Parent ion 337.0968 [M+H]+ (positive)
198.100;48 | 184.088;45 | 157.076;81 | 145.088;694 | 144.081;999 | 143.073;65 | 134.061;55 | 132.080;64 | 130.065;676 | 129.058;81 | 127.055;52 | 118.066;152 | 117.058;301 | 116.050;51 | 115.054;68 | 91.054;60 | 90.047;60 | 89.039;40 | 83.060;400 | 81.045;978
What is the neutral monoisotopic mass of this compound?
336.0892
MolecularFormula:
C14H16N4O4S
What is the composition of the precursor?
C14H17N4O4S+
SMILES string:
C1CCc2cc([N+](=O)[O-])ccc2N(S(=O)(=O)c2ccnn2C)C1
Instrument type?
Bruker timsTOF Pro 2
Energy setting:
60 eV
CCS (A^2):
177.1
